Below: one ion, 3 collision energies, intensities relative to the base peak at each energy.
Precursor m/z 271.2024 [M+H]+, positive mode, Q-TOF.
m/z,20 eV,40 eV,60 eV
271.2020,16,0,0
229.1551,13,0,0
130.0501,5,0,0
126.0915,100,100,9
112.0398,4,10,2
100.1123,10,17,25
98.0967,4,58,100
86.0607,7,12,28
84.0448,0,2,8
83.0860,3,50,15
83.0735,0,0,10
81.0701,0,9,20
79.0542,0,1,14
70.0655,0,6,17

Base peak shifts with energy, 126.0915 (C7H12NO+) first, then 98.0967 (C6H12N+) at the top of the ramp.
1. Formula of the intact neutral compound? C14H26N2O3
2. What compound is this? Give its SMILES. CC(C)OC(=O)CCCNC(=O)N1CCCCCC1
